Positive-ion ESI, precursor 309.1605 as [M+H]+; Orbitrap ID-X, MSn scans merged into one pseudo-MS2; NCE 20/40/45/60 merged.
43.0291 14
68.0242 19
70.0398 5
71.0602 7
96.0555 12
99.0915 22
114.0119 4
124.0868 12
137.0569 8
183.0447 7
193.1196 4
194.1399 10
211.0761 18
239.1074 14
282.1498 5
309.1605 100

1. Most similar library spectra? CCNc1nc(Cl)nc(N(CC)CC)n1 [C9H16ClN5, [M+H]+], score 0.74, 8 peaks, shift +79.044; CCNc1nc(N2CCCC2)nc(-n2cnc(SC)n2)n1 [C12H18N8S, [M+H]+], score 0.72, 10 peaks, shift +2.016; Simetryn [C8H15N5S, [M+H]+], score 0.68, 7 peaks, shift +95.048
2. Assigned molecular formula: C12H20N8S
3. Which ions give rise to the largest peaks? 194.1399 C9H16N5+; 114.0119 C3H4N3S+; 70.0398 C2H4N3+; 68.0242 C2H2N3+
4. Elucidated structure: CCNc1nc(N(CC)CC)nc(-n2cnc(SC)n2)n1
5. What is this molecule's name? N2,N2,N4-TRIETHYL-6-[3-(METHYLSULFANYL)-1H-1,2,4-TRIAZOL-1-YL]-1,3,5-TRIAZINE-2,4-DIAMINE
